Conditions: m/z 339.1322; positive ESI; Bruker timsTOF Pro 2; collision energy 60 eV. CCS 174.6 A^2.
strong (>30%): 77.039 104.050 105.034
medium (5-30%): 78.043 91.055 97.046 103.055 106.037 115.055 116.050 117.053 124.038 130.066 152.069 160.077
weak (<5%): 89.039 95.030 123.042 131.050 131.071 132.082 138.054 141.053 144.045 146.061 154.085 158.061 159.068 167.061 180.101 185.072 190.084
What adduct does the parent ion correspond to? [M+H]+
Theoretical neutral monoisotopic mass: 338.1242
Proposed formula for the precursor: C17H18F3N2O2+
Which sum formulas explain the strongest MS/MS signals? 159.068 C10H9NO+; 152.069 C6H9F3N+; 124.038 C4H5F3N+
Composition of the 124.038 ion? C4H5F3N+
Neutral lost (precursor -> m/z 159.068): C7H9F3NO
Formula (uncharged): C17H17F3N2O2
What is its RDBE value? 9
What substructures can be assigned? amide; benzene ring; piperidine; trifluoromethyl
Structure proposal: Cc1nc(-c2ccccc2)oc1C(=O)N1CCCC(C(F)(F)F)C1
